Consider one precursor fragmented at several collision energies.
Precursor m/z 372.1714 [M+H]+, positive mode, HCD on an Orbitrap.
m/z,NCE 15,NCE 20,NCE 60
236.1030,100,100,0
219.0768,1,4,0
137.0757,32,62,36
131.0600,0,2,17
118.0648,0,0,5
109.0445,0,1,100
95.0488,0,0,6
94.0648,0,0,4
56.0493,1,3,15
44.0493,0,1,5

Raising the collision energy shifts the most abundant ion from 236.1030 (C11H14N3O3+) to 109.0445 (C7H6F+).
Peak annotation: 236.1030 C11H14N3O3+, 137.0757 C9H10F+, 131.0600 C8H7N2+, 109.0445 C7H6F+, 56.0493 C3H6N+
State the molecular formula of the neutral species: C20H22FN3O3
Report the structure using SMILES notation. CC(C)(NCC(O)Cn1c(-c2ccccc2)noc1=O)c1cccc(F)c1
